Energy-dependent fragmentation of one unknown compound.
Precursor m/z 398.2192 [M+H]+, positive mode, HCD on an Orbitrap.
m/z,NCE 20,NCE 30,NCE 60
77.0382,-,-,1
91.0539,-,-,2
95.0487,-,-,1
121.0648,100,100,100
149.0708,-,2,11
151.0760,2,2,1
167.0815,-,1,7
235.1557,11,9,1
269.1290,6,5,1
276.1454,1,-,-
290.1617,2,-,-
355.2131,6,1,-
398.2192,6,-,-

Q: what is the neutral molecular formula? C21H27N5O3. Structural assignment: COc1ccc(CNC(=O)N2CCN(C(=O)c3cc4n(n3)CCCC4)CC2)cc1.
